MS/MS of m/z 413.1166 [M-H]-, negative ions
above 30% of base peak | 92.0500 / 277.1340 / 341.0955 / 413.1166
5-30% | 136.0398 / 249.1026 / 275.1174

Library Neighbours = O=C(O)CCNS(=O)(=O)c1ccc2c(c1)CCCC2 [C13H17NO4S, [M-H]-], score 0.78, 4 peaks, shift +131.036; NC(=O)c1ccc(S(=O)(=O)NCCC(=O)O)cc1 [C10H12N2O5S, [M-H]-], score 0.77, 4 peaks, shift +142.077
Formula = C21H22N2O5S
Fragments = 341.0955 C18H17N2O3S-, 136.0398 C7H6NO2-, 92.0500 C6H6N-
Smiles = CCOC(=O)c1ccccc1NS(=O)(=O)c1cc2c3c(c1)CCC(=O)N3CCC2
Instrument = Orbitrap ID-X
Collision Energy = stepped or merged NCE 20/60
